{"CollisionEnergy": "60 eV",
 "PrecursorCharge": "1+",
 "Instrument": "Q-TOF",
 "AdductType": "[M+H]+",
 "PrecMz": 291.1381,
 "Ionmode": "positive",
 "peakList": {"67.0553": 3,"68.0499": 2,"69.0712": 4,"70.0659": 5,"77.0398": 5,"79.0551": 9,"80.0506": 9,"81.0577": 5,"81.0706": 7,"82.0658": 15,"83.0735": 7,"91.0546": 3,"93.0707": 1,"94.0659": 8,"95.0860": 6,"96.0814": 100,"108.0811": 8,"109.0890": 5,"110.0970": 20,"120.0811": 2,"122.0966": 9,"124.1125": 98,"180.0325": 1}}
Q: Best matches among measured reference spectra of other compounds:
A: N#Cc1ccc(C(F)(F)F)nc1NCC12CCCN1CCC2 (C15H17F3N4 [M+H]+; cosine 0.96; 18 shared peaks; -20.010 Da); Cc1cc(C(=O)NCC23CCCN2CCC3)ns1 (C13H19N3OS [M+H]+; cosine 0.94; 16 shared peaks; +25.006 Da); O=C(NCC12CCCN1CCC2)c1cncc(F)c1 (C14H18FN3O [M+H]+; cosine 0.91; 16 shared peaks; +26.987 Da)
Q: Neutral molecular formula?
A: C15H19ClN4
Q: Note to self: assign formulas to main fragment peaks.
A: 124.1125 C8H14N+, 122.0966 C8H12N+, 110.0970 C7H12N+, 96.0814 C6H10N+, 82.0658 C5H8N+
Q: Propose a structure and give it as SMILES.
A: Cc1nc(NCC23CCCN2CCC3)c(Cl)cc1C#N
